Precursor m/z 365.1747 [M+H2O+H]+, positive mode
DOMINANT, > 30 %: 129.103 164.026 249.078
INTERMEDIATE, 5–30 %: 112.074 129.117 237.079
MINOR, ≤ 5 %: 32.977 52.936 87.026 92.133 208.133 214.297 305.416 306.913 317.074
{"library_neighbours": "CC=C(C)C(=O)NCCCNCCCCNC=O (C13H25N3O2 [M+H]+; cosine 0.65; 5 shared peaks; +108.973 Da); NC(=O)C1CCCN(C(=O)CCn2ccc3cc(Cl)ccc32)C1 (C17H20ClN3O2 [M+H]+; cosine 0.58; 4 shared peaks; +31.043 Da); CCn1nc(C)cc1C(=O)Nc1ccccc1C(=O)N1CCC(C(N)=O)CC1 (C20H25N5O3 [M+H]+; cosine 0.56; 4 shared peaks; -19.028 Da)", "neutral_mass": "346.1576", "formula": "C16H22N6OS", "precursor_ion": "C16H25N6O2S+", "smiles": "Cn1ncc(C2C(CNc3nc(C4CC4)ns3)CC(=O)N2C)c1C", "instrument": "Bruker timsTOF Pro 2", "collision_energy": "40 eV", "ccs": "183.9"}
